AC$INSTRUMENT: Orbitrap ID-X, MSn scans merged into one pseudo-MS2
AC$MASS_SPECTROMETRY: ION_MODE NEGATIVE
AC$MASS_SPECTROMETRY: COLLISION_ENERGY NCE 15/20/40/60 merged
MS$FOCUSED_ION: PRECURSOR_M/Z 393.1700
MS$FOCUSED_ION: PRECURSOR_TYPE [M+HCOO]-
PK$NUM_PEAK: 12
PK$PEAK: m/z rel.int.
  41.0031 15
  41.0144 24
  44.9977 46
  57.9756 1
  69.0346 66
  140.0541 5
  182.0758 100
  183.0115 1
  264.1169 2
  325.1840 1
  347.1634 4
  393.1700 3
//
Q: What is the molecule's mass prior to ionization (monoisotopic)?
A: 348.1732
Q: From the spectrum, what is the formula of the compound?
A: C16H24N6OS
Q: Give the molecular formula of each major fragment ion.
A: 182.0758 C8H12N3S-, 69.0346 C4H5O-, 41.0031 C2HO-
Q: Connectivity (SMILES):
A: Cn1ncnc1C1(O)CCN(c2nc(C3CCCCC3)ns2)CC1
